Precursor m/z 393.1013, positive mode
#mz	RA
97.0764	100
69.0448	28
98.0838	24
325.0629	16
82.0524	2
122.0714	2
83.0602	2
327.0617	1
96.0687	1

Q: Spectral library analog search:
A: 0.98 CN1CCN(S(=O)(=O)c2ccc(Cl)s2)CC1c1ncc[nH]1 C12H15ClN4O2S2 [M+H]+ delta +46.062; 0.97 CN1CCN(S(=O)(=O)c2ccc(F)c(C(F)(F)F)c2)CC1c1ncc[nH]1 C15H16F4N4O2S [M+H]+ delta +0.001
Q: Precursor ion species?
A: [M+H]+
Q: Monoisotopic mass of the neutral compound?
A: 392.0930
Q: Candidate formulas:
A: C15H16F4N4O2S (+2.6 ppm), C13H13FN10O2S (+3.2 ppm), C11H19ClF2N4O7 (+7.6 ppm); 187 CHNOPSFCl formulas within 10 ppm
Q: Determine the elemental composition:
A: C15H16F4N4O2S
Q: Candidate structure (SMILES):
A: CN1CCN(S(=O)(=O)c2cc(C(F)(F)F)ccc2F)CC1c1ncc[nH]1
Q: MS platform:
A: Bruker timsTOF Pro 2
Q: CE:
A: 40 eV
Q: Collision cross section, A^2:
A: 181.5
